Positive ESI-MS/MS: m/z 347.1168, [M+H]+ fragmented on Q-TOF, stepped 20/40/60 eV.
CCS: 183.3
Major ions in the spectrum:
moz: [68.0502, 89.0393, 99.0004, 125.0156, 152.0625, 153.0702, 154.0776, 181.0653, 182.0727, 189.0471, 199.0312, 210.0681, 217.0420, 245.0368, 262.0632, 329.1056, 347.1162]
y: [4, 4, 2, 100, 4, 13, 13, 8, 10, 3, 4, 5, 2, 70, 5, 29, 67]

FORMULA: C18H19ClN2O3
GROUPS: amide; alcohol; secondary amine; benzene ring; pyrrolidine; aryl chloride
SMILES: O=C(NC1CNCC1O)c1cccc(OCc2cccc(Cl)c2)c1
NAME: rac-3-[(3-chlorophenyl)methoxy]-N-[(3R,4S)-4-hydroxypyrrolidin-3-yl]benzamide
